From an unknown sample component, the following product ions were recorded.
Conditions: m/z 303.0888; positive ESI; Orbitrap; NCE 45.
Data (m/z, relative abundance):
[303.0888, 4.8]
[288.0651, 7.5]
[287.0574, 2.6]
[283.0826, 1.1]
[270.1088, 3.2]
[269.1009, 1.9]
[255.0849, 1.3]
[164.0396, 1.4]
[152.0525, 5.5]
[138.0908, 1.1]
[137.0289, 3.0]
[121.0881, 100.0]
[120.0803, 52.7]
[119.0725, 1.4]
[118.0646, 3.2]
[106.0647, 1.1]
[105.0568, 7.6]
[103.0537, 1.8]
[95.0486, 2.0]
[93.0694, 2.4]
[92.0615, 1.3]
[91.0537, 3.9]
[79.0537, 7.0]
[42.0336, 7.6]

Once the [M+H]+ adduct is accounted for, M = 303.0888 - 1.0073 = 302.0815 Da.
5 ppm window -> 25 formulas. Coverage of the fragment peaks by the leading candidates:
C14H11FN4O3 0.0 ppm, 92%
C12H13F3N4S +0.7 ppm, 97%
C9H12ClFN8O +2.8 ppm, 92%
The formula C12H13F3N4S best accounts for the observed fragments, at +0.7 ppm and RDBE 7.
So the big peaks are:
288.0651 C11H11F3N4S+, loss of a methyl radical (CH3)
120.0803 C8H10N+, loss of C4H4F3N3S
118.0646 C8H8N+, loss of C4H6F3N3S
91.0537 C7H7+, loss of C5H7F3N4S
79.0537 C6H7+, loss of C6H7F3N4S
42.0336 C2H4N+, loss of C10H10F3N3S
We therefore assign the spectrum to CN(C)c1cccc(-n2c(C(F)(F)F)nn(C)c2=S)c1, a compound of formula C12H13F3N4S.
